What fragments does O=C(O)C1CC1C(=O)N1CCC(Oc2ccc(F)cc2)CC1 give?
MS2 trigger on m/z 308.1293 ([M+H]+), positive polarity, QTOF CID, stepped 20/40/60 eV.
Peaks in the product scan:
major	308.130; 290.120; 196.102; 178.087; 84.082
moderate	151.056; 150.092; 124.040; 113.024; 110.061; 95.030
minor	194.063; 122.097; 109.048; 95.014; 82.066
